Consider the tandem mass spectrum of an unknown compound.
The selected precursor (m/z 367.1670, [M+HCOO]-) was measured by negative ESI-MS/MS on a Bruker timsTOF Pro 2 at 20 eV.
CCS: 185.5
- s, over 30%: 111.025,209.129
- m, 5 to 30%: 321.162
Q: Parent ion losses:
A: CH2O2 (formic acid from the adduct) to 321.162
Q: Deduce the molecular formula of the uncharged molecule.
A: C17H23FN2O3
Q: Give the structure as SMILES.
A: CCNC(=O)C1(NC(=O)CCOc2ccc(F)cc2)CCCC1
